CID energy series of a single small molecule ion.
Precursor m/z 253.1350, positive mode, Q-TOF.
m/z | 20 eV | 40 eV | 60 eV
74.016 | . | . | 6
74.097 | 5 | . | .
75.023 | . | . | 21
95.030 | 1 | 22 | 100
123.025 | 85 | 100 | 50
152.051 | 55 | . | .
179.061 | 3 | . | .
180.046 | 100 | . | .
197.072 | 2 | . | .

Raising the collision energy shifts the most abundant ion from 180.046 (C9H7FNO2+) to 95.030 (C6H4F+).
adduct: [M+H]+
fragments: 180.046 C9H7FNO2+; 152.051 C8H7FNO+; 123.025 C7H4FO+; 95.030 C6H4F+; 75.023 C6H3+
formula: C13H17FN2O2
smiles: CC(C)(C)NC(=O)CNC(=O)c1ccc(F)cc1
